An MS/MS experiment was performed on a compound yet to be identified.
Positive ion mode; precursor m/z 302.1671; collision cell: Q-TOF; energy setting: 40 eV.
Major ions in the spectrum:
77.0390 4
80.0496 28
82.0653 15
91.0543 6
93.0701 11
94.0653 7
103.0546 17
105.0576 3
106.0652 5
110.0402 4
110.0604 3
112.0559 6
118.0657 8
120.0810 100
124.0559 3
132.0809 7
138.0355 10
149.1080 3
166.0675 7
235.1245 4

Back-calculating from [M+H]+, 302.1671 - 1.0073 yields a neutral mass of 301.1598 Da.
formula_candidates=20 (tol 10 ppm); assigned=C17H20FN3O; error=+2.6 ppm; rdbe=9
What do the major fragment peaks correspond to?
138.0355 C7H5FNO+, loss of C10H16N2
120.0810 C8H10N+, loss of C9H11FN2O
118.0657 C8H8N+, loss of C9H13FN2O
103.0546 C8H7+, loss of C9H14FN3O
93.0701 C7H9+, loss of C10H12FN3O
82.0653 C5H8N+, loss of C12H13FN2O
80.0496 C5H6N+, loss of C12H15FN2O
Taken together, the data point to O=C(CCN1CCCC1c1ccc[nH]1)Nc1ccccc1F (C17H20FN3O).
